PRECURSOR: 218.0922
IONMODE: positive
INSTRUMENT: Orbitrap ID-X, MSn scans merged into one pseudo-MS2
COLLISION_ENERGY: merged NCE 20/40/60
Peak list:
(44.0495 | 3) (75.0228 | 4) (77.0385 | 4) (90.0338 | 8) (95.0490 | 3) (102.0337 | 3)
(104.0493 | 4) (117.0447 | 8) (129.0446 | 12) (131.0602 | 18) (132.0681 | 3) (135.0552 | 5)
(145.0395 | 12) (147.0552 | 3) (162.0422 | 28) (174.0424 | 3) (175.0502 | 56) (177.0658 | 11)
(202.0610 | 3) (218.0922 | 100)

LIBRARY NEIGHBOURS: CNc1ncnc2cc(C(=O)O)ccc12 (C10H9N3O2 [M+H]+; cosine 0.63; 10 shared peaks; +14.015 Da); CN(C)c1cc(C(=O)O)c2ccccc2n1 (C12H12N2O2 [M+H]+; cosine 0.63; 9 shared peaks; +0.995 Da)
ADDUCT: [M+H]+
CANDIDATE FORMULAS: C11H11N3O2 (-0.9 ppm), C8H15ClF3N (+1.9 ppm), C6H12ClN7 (+3.0 ppm)
FORMULA: C11H11N3O2
GROUPS: carboxylic acid, benzene ring, pyrimidine
SMILES: N(C)(C)c1ncnc2cc(C(=O)O)ccc12
